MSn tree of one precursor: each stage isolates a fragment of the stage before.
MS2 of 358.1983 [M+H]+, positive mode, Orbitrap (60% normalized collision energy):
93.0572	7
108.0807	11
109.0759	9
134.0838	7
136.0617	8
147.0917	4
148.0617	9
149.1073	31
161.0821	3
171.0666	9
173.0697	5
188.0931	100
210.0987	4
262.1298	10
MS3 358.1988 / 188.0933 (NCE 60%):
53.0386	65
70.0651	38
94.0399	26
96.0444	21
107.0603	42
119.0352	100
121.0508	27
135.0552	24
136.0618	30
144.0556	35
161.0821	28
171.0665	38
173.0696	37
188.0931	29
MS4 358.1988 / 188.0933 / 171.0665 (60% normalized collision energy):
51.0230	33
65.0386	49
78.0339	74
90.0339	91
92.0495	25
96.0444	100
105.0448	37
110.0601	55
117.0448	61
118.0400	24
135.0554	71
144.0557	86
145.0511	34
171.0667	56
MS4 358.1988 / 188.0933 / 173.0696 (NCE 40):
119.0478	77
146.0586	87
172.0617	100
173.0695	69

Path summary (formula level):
C17H24N7O2+, minus C8H14N2O2 gives C9H10N5+, minus H3N gives C9H7N4+
C17H24N7O2+, minus C8H14N2O2 gives C9H10N5+, minus CH3 gives C8H7N5+
What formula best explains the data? C17H23N7O2. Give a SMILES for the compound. Cc1n[nH]c(C)c1C1CCCN1c1ncnc2c1ncn2C(CO)CO.
